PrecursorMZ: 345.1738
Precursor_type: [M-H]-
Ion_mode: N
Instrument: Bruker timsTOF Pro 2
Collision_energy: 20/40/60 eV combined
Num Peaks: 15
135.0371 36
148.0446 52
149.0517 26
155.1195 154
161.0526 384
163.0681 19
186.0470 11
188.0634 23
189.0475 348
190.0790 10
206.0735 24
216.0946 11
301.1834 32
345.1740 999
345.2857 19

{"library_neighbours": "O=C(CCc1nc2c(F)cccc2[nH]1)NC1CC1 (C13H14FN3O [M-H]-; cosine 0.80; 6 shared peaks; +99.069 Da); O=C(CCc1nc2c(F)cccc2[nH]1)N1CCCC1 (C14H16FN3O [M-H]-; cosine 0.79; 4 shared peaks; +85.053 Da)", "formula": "C18H23FN4O2", "precursor_ion": "C18H22FN4O2-", "groups": "amide; lactam; benzene ring; imidazole; aryl fluoride", "smiles": "c1ccc(F)c2nc(CCC(=O)NC3CC(C(C)(C)C)NC3=O)[nH]c12"}
